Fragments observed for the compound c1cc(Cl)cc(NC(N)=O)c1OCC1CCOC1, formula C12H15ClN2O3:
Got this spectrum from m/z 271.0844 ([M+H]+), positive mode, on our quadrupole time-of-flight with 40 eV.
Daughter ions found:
MZ:
128.0270 129.0706 133.0528 144.0215 156.0219 157.0905 168.0217 170.0009
norm. int.:
49 54 74 88 67 49 50 100
annotation:
[C6H7ClN+] [C10H9+] - [C6H7ClNO+] [C7H7ClNO+] - [C8H7ClNO+] [C7H5ClNO2+]
